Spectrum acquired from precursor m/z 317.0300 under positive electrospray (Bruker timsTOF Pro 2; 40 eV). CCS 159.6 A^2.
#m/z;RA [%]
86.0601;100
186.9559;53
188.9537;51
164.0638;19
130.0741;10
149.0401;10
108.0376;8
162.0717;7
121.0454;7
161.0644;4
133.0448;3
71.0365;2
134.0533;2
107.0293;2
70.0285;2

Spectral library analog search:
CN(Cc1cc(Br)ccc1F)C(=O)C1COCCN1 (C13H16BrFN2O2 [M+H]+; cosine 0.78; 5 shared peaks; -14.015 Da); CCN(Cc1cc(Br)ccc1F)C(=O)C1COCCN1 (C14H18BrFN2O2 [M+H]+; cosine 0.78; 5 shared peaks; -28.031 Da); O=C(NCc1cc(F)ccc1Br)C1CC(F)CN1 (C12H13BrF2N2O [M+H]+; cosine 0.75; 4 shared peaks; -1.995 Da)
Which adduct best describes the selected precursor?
[M+H-CH3OH]+
Give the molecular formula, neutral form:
C13H18BrFN2O3
Note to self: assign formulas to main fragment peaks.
186.9559 C7H5BrF+; 162.0717 C10H9FN+; 130.0741 C5H10N2O2+; 108.0376 C7H5F+; 86.0601 C4H8NO+
From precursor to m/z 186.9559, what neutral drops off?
C5H10N2O2
What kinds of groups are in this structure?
amide; methoxy; tertiary amine; benzene ring; aryl fluoride; aryl bromide
Translate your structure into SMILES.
COC(CN(CC(N)=O)Cc1cc(Br)ccc1F)OC
